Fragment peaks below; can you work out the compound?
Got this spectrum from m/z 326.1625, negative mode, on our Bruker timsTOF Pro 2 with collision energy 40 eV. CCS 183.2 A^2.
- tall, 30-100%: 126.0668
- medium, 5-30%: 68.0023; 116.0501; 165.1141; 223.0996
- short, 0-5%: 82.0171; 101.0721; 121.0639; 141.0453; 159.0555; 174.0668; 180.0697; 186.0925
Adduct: [M-H]-
Formula: C17H21N5O2
Smiles: c1(C(=O)NC(C)(C)c2noc(CN(C)C)n2)cc2ccccc2[nH]1
